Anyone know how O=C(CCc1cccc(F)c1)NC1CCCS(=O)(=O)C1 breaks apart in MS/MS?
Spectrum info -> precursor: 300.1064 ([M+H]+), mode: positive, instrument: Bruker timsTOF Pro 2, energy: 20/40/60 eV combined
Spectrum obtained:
s, > 30 %: 123.0608; 150.0587; 103.0544
m, 5–30 %: 151.0564; 77.0384; 109.0450; 300.1069; 133.0322
w, ≤ 5 %: 67.0545
CCS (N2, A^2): 168.3
